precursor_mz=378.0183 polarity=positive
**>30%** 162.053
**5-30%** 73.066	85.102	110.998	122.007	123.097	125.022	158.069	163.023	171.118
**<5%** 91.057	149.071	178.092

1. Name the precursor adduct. [M+H]+
2. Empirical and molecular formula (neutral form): C15H11ClF3NO3S
3. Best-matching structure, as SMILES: O=C(CS(=O)(=O)c1ccc(Cl)cc1)Nc1ccc(C(F)(F)F)cc1
4. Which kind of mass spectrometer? Bruker timsTOF Pro 2
5. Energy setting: stepped 20/40/60 eV
6. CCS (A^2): 197.0
